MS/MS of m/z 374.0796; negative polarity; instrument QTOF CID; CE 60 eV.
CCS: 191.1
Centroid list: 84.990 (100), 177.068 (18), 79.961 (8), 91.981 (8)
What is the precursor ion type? [M-H]-. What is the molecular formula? C15H16F3N3O3S. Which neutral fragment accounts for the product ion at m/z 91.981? C14H13F3N2O. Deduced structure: O=S(=O)(NCC1CCc2nccn2C1)c1ccccc1OC(F)(F)F. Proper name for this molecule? N-({5H,6H,7H,8H-imidazo[1,2-a]pyridin-6-yl}methyl)-2-(trifluoromethoxy)benzene-1-sulfonamide.
